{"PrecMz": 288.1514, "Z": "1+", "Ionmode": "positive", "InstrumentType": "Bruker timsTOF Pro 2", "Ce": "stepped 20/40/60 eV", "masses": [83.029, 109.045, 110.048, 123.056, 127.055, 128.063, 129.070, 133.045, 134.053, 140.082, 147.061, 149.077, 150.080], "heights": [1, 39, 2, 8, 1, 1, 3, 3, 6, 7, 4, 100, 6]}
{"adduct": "[M+H]+", "neutral_mass": "287.1434", "diagnostic_ions": "109.045 = fluorobenzyl", "formula": "C16H18FN3O", "smiles": "O=C(CCn1cccn1)NC1CCCc2cc(F)ccc21"}
